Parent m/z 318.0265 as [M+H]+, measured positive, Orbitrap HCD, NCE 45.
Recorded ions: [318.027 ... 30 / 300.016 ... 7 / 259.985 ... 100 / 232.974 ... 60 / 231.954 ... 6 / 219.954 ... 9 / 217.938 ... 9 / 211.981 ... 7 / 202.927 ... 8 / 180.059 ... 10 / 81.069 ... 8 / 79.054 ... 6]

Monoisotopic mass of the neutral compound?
317.0197
Report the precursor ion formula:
C11H17BrN3OS+
Main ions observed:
259.985 C8H11BrN3S+, 219.954 C5H7BrN3S+, 217.938 C5H5BrN3S+, 180.059 C8H10N3S+, 81.069 C6H9+
Any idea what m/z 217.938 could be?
C5H5BrN3S+
What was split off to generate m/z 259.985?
C3H6O
Chemical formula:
C11H16BrN3OS
What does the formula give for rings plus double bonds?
5
Notes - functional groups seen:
thioether, morpholine, pyrimidine, aryl bromide
Candidate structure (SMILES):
CSc1ncc(Br)c(N2CC(C)OC(C)C2)n1
